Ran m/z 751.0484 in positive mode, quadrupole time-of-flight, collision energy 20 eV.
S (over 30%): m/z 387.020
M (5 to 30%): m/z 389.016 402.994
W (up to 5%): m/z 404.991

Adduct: [2M+Na]+
Formula: C14H12N4O4S2
